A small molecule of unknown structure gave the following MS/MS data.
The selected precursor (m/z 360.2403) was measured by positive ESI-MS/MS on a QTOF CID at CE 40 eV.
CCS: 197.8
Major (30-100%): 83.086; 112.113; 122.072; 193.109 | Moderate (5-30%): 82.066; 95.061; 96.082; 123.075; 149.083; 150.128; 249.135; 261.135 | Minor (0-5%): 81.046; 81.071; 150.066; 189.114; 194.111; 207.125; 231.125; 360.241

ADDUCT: [M+H]+
FORMULA: C19H29N5O2
SMILES: CNc1nc(C)cc(C(=O)N2CCOC3(CN(CC4CCCC4)C3)C2)n1
NAME: 4-[2-(cyclopentylmethyl)-5-oxa-2,8-diazaspiro[3.5]nonane-8-carbonyl]-N,6-dimethylpyrimidin-2-amine
